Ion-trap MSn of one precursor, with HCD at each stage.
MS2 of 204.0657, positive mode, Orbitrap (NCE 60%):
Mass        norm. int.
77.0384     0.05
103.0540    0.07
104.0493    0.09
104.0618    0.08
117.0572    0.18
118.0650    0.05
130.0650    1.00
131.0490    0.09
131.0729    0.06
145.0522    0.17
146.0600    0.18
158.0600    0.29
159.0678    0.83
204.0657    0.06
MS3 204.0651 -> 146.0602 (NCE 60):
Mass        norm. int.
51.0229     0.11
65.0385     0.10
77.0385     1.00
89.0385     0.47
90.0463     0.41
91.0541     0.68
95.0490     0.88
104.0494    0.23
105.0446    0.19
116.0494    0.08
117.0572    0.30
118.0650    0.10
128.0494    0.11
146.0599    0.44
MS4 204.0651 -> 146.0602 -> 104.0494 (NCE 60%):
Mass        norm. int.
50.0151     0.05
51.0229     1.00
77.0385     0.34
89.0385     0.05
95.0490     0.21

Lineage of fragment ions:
C11H10NO3+ -(C2H2O2)-> C9H8NO+ -(C2H2O)-> C7H6N+
Q: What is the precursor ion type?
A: [M+H]+
Q: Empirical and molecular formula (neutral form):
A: C11H9NO3
Q: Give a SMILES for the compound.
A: O=C(O)Cn1ccc(=O)c2ccccc21
